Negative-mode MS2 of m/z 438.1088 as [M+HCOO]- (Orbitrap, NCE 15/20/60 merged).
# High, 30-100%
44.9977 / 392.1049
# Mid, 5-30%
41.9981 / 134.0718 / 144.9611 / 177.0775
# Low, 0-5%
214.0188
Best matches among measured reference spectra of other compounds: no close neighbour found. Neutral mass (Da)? 393.1123. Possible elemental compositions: C13H21Cl2F4N5 (-1.1 ppm), C13H20FN5O6S (-3.1 ppm), C15H23NO9S (+3.2 ppm), C13H26ClFNO7P (-3.4 ppm), C18H21Cl2N5O (-4.4 ppm); 75 CHNOPSFCl formulas within 5 ppm. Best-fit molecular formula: C18H21Cl2N5O. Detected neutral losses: CH2O2 (formic acid from the adduct) to 392.1049. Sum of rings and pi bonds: 10. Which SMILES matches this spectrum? Cc1nc2n(n1)CC(NC(=O)N1CCCC1c1ccc(Cl)c(Cl)c1)CC2.
